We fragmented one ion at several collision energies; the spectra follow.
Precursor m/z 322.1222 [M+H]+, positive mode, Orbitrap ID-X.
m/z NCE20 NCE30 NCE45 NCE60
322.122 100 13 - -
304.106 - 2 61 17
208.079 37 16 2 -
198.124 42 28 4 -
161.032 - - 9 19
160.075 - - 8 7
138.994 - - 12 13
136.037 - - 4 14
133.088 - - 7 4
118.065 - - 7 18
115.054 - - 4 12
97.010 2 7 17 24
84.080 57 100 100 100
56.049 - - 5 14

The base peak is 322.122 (C15H20N3O3S+) when the collision energy is low and 84.080 (C5H10N+) when it is high.
- What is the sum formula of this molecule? C15H19N3O3S
- Annotated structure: Cc1noc(COC2CCCN(C(=O)Cc3ccsc3)C2)n1
